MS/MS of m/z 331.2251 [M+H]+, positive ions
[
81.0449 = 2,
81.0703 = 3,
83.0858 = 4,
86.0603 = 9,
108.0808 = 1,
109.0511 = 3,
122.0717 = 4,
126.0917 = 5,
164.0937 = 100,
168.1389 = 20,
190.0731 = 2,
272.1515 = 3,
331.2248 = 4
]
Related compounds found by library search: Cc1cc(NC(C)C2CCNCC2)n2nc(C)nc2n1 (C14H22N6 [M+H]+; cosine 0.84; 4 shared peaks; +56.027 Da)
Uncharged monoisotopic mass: 330.2168
Candidate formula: C17H26N6O
SMILES: Cc1nc2ncnn2c(NC2CCCC(C(=O)NC(C)C)C2)c1C
Instrument: Bruker timsTOF Pro 2
Energy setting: 40 eV
CCS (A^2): 182.6
